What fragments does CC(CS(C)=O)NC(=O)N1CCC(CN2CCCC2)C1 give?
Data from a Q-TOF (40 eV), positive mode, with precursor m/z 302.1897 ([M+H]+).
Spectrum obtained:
- 30-100%: 84.0813 [C5H10N+] 155.1551 [C9H19N2+] 181.1345 [C10H17N2O+] 238.1922 [C13H24N3O+]
- 5-30%: 167.1185 [C9H15N2O+]
- 0-5%: 105.0377 [C4H9OS+] 112.0762 [C6H10NO+] 138.1282 [C9H16N+] 148.0441 [C5H10NO2S+] 169.1347 [C9H17N2O+]
Collision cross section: 165.5
